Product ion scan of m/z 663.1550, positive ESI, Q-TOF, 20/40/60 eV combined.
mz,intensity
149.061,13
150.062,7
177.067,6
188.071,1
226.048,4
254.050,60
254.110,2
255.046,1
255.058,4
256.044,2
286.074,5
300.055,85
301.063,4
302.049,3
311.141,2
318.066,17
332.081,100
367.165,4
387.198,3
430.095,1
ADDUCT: [2M+H]+
NEUTRAL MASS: 331.0726
FORMULA: C13H17NO7S
FRAGMENTS: 286.074 C12H16NO5S+, 149.061 C9H9O2+
SMILES: COC(=O)c1cccc(S(=O)(=O)NCC(C)(O)C(=O)O)c1C
NAME: 2-hydroxy-3-[3-(methoxycarbonyl)-2-methylbenzenesulfonamido]-2-methylpropanoic acid
